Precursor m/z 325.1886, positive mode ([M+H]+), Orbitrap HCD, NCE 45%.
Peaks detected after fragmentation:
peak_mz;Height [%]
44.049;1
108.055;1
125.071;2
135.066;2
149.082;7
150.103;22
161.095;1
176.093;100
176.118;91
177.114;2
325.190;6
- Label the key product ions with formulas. 176.118 C10H14N3+, 176.093 C8H10N5+, 150.103 C8H12N3+
- What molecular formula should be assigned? C16H20N8
- Degrees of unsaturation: 11
- Canonical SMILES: c12c(N3CCN(c4nc(C)cc(C)n4)CC3)ncnc1ncn2C
- So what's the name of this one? 6-[4-(4,6-dimethylpyrimidin-2-yl)piperazin-1-yl]-7-methyl-7H-purine
